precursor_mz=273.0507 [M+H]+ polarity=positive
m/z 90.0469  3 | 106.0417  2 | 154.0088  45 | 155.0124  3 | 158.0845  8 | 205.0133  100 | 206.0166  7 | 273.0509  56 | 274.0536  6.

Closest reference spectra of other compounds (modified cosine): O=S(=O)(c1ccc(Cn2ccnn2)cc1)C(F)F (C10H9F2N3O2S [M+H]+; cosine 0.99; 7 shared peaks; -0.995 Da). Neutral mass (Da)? 272.0431. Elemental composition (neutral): C11H10F2N2O2S. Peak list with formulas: 205.0133 C8H7F2O2S+. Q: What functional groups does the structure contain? sulfone, benzene ring, pyrazole. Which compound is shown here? 1-[(4-difluoromethanesulfonylphenyl)methyl]-1H-pyrazole. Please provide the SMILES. O=S(=O)(c1ccc(Cn2cccn2)cc1)C(F)F. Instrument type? Bruker timsTOF Pro 2. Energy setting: 20 eV. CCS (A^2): 161.4.
